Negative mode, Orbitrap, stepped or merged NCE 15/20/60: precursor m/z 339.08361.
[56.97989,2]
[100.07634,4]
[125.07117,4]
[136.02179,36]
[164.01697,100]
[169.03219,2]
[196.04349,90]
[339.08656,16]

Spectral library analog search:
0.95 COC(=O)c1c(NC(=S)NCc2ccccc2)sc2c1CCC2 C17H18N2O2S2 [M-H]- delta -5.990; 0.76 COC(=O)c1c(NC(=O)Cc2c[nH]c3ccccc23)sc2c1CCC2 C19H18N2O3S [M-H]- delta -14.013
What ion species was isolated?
[M-H]-
Exact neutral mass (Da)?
340.0915
Which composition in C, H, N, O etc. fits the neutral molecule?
C15H20N2O3S2
Molecular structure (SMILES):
O=C(OC)c1c(NC(=S)NC(=O)C(C)(C)C)sc2c1CCC2
